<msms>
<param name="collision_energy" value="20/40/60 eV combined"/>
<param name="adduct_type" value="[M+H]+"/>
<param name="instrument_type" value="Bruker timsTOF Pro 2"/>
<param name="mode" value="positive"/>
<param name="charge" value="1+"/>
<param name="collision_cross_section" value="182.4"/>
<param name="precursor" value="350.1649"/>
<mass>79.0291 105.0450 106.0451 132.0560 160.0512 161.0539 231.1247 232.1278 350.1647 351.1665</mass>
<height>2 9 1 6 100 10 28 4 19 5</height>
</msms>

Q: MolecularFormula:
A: C16H23N5O2S
Q: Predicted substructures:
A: amide; tertiary amine; pyrazole; pyrimidine
Q: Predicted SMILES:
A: Cc1nn2cccnc2c1C(=O)NCC(C)(C)N1CCS(=O)CC1
